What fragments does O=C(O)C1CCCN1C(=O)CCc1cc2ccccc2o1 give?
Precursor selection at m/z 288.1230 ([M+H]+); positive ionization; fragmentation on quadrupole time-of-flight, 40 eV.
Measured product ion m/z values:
70.0668 [17] (C4H8N+), 116.0715 [17] (C5H10NO2+), 131.0500 [100] (C9H7O+)
